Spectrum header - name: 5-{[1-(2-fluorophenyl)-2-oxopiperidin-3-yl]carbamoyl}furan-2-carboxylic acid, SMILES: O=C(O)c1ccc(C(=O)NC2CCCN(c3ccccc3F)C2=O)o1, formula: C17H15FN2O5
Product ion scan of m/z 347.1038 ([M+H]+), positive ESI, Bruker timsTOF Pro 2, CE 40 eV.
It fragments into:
Product m/z: 122.0404,124.0566,139.0029,164.0877,192.0835
RA: 67,62,150,999,37
assignment: C7H5FN+,C7H7FN+,C6H3O4+,C10H11FN+,C11H11FNO+
Ion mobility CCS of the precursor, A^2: 178.4
